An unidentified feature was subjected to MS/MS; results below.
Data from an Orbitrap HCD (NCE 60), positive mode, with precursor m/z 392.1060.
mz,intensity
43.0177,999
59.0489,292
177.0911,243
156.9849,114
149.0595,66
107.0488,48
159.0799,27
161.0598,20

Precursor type [M+H]+; M(neutral) = 392.1060 - 1.0073 = 391.0987 Da.
Taking C20H19ClFNO4 from the 74 candidates at 5 ppm (+0.2 ppm error, RDBE 11).
Top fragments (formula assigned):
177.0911 C11H13O2+, loss of C9H7ClFNO2
156.9849 C7H3ClFO+, loss of C13H17NO3
149.0595 C9H9O2+, loss of C11H11ClFNO2
107.0488 C7H7O+, loss of C13H13ClFNO3
59.0489 C3H7O+, loss of C17H13ClFNO3
43.0177 C2H3O+, loss of C18H17ClFNO3
Chemical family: Benzopyrans / 1-benzopyrans
Identification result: Tonabersat (C20H19ClFNO4) with SMILES CC(=O)c1ccc2c(c1)C(NC(=O)c1ccc(F)c(Cl)c1)C(O)C(C)(C)O2.
